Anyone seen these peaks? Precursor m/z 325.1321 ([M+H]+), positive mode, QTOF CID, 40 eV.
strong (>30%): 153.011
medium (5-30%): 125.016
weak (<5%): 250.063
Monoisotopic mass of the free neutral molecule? 324.1241. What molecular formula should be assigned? C16H21ClN2O3. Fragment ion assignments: 153.011 C8H6ClO+; 125.016 C7H6Cl+. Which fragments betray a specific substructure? 125.016 = chlorobenzyl. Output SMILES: CNC(=O)C1(COC)CCCN1C(=O)c1cccc(Cl)c1C.
